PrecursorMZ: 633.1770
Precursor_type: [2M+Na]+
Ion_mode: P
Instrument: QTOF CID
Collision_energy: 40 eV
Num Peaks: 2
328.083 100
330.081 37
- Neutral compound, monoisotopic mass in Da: 305.0931
- Anyone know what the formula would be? C15H16ClN3O2
